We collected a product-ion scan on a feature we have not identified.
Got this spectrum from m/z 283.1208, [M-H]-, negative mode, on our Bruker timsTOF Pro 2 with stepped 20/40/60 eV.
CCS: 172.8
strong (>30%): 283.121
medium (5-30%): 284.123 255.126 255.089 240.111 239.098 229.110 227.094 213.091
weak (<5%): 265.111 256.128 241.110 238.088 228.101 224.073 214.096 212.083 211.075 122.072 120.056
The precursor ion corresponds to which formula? C15H15N4O2-. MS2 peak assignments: 265.111 C15H13N4O-, 255.126 C14H15N4O-, 255.089 C13H11N4O2-, 229.110 C12H13N4O-, 227.094 C12H11N4O-. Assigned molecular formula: C15H16N4O2. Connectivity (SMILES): CCc1cc(Nc2ccc3c(c2)NC(=O)C(C)O3)ncn1. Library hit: 6-[(6-ethylpyrimidin-4-yl)amino]-2-methyl-3,4-dihydro-2H-1,4-benzoxazin-3-one.
